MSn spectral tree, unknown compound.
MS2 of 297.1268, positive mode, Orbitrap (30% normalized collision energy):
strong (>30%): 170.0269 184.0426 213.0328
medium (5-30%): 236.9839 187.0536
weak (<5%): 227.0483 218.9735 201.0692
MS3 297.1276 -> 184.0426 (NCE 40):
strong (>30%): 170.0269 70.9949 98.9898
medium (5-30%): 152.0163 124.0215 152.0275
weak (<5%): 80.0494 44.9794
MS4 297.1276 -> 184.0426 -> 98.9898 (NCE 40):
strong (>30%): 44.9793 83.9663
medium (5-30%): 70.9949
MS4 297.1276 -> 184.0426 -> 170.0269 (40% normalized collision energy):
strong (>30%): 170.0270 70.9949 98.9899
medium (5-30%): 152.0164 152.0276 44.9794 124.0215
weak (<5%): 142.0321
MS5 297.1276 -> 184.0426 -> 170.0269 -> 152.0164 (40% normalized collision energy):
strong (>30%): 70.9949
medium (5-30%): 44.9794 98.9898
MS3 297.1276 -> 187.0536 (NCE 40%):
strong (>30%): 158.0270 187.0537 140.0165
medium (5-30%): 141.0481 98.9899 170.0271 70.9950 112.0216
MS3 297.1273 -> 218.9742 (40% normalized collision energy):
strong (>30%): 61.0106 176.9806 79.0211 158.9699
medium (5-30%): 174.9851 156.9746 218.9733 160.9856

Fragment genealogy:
C14H21N2O3S+ -(C6H11NO)-> C8H10NO2S+ -(CH2)-> C7H8NO2S+ -(H2O)-> C7H6NOS+
C14H21N2O3S+ -(C7H10O)-> C7H11N2O2S+
How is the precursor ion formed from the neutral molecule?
[M+H]+
Anyone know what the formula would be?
C14H20N2O3S
What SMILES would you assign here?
c1(C)sc(CCNC(=O)C(C)C2CC2)nc1C(=O)OC
